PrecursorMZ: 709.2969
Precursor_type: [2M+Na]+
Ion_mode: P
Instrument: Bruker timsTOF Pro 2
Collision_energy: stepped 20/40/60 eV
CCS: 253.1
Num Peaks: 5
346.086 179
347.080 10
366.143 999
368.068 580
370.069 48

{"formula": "C18H21N3O4", "fragments": "366.143 C18H21N3NaO4+"}
